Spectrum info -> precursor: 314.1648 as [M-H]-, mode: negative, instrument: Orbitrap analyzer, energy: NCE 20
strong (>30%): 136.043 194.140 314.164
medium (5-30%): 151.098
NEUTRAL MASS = 315.1729
PRECURSOR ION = C13H24N5O2S-
FORMULA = C13H25N5O2S
SMILES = CCCCS(=O)(=O)NCCNc1cc(NCC)nc(C)n1
